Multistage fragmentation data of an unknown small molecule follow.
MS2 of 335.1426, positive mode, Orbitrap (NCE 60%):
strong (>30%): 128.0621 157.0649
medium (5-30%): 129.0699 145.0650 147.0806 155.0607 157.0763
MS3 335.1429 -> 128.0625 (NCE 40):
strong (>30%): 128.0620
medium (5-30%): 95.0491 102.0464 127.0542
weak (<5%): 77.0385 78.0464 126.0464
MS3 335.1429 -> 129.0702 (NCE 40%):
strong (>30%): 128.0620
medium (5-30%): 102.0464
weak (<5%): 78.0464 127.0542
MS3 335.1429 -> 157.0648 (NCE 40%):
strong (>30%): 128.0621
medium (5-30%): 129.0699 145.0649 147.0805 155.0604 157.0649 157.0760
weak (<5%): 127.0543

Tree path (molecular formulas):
C17H23N2O3S+ -(C7H15N2O3S)-> C10H8+
C17H23N2O3S+ -(C7H14N2O3S)-> C10H9+
C17H23N2O3S+ -(C6H14N2O2S)-> C11H9O+
Ionized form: [M+H]+
Elemental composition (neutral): C17H22N2O3S
SMILES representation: CNS(=O)(=O)C1CCN(C(=O)c2ccc3c(c2)CCC=C3)CC1
